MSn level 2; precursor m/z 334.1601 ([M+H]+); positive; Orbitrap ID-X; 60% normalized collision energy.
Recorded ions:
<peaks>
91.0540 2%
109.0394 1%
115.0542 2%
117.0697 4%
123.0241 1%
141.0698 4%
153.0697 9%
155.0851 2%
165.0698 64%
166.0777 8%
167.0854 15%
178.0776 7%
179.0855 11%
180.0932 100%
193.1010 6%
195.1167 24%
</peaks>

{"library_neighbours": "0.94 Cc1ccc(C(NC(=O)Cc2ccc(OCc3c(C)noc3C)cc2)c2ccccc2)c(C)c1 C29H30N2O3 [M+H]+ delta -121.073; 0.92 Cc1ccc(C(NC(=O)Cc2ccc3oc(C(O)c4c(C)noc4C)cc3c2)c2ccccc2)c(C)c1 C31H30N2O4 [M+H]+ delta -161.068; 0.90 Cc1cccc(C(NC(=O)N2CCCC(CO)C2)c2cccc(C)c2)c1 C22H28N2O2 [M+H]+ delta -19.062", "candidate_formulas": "C22H20FNO (-0.2 ppm), C11H25F2N3O4S (-1.7 ppm), C14H24FN3O3S (+1.7 ppm), C12H26F3N3S2 (+2.4 ppm); 23 CHNOPSFCl formulas within 5 ppm", "formula": "C22H20FNO", "precursor_ion": "C22H21FNO+", "fragments": "195.1167 C15H15+, 193.1010 C15H13+, 180.0932 C14H12+, 179.0855 C14H11+, 178.0776 C14H10+", "groups": "amide; benzene ring; aryl fluoride", "smiles": "c1(C)ccc(C)cc1C(NC(=O)c1ccc(F)cc1)c1ccccc1"}
